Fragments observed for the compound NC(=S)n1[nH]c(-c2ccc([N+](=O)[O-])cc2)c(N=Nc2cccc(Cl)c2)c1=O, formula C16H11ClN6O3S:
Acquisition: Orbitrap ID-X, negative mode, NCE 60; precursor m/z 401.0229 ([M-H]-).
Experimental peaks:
**tall (30-100%)** 41.9981 [CNO-], 57.9753 [CNS-], 126.0113, 161.0355
**medium (5-30%)** 45.9930 [NO2-], 130.0296, 131.0375, 145.0292, 160.0277
**short (0-5%)** 115.0299, 118.0296, 146.0247
